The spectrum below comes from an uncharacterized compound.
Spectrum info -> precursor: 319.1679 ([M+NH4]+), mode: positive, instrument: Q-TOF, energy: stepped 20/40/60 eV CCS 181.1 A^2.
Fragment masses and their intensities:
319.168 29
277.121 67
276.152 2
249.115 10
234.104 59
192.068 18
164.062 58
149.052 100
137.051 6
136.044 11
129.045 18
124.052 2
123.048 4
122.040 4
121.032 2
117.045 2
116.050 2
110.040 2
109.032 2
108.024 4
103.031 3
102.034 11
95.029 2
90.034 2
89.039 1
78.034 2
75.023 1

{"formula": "C14H23NO4S", "smiles": "CC1=C(C)CN(S(=O)(=O)CC2CC3COCC3O2)CC1"}
